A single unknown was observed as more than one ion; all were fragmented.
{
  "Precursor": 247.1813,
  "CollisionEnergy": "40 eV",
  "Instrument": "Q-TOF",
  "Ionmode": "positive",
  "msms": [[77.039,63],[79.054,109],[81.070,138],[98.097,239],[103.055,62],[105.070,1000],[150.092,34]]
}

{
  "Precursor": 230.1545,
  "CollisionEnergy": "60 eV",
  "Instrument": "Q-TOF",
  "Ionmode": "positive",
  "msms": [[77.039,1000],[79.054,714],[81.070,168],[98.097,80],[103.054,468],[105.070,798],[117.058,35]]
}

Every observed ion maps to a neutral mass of 246.1740 from 247.1813 as [M+H]+; 246.1738 from 230.1545 as [M+H-NH3]+.
formula	C15H22N2O
fragments	from the [M+H]+ precursor, 105.070 C8H9+, 98.097 C6H12N+, 81.070 C6H9+, 79.054 C6H7+, 77.039 C6H5+
smiles	CC(C(=O)NC1CCCCC1N)c1ccccc1
